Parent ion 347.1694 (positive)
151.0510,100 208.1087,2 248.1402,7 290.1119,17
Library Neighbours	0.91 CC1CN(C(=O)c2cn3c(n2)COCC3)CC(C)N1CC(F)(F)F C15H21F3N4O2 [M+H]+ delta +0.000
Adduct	[M+H]+
Formula	C15H21F3N4O2
Smiles	CC1CN(C(=O)c2cc3n(n2)CCCO3)CC(C)N1CC(F)(F)F
Instrument	Bruker timsTOF Pro 2
Collision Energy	40 eV
Ccs	175.9
